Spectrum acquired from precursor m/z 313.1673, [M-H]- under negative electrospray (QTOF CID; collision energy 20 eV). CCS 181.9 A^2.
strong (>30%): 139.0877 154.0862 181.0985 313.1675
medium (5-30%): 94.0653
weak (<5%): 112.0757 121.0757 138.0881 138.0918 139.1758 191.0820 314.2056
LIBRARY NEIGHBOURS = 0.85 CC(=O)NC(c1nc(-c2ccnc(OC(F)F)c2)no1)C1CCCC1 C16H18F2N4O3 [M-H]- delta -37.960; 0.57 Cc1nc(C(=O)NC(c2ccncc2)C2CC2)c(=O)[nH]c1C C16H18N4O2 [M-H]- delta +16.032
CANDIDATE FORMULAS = C17H22N4O2 (+1.0 ppm), C14H23FN4O3 (-2.7 ppm), C10H27FN6S2 (+7.4 ppm), C15H21F3N4 (+8.7 ppm), C14H26N4O2S (-9.8 ppm); 29 CHNOPSFCl formulas within 10 ppm
FORMULA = C17H22N4O2
FRAGMENTS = 121.0757 C7H9N2-; 94.0653 C6H8N-
GROUPS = amide, pyridine
SMILES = c1(C(NC(C)=O)C2CCCC2)nc(-c2ccncc2CC)no1
